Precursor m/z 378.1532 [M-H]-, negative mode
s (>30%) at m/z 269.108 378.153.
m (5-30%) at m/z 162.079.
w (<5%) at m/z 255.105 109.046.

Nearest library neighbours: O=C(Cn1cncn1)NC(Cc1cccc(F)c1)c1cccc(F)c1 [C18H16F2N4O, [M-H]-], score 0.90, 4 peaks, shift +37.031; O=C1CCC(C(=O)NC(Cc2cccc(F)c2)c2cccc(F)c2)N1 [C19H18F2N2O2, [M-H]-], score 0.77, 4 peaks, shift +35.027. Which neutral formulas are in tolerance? C21H19F2N5 (-1.0 ppm), C14H24F2N5O3P (+5.3 ppm), C20H27Cl2N3 (+6.0 ppm), C18H23F2N5S (-9.9 ppm); 80 CHNOPSFCl formulas within 10 ppm. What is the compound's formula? C21H19F2N5. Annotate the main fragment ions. 162.079 C7H8N5-. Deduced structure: Cc1nc(NC(Cc2cccc(F)c2)c2cccc(F)c2)c2cnn(C)c2n1. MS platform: Bruker timsTOF Pro 2. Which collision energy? 20 eV. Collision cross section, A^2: 201.2.
